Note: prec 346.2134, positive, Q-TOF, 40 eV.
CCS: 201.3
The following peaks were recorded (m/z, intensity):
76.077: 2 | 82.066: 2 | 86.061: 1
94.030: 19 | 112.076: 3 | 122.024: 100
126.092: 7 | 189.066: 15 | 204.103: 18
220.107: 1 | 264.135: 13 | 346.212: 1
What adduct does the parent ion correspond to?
[M+H]+
Identify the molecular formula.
C19H27N3O3
Write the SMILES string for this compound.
CN1CCOC2CN(C(=O)c3ccnc(OC4CCCCC4)c3)CC21
